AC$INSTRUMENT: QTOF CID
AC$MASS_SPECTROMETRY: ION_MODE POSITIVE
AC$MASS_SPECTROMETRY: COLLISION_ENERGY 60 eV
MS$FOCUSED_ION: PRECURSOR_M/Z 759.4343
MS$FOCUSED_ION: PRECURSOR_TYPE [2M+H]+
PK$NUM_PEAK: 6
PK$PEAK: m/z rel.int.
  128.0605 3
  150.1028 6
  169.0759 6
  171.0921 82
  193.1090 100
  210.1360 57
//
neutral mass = 379.2121
formula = C20H25N7O
precursor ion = C40H51N14O2+
fragments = 210.1360 C9H16N5O+; 193.1090 C9H13N4O+; 171.0921 C11H11N2+; 169.0759 C11H9N2+; 150.1028 C8H12N3+
smiles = CC(NC(=O)N1CCC(c2nncn2C)CC1)c1ccc(-n2cccn2)cc1
